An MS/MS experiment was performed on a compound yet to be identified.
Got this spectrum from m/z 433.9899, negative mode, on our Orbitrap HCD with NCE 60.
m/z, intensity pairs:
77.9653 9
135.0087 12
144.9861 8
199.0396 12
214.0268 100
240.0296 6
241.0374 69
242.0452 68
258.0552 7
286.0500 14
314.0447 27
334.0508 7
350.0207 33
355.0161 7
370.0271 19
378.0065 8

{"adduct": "[M-H]-", "precursor_ion": "C19H10ClFNO6S-", "formula": "C19H11ClFNO6S", "rdbe": "14", "smiles": "O=c1c2c(O)cccc2oc2cc(NS(=O)(=O)c3cccc(Cl)c3F)cc(O)c12", "name": "PGAM1-IN-1"}
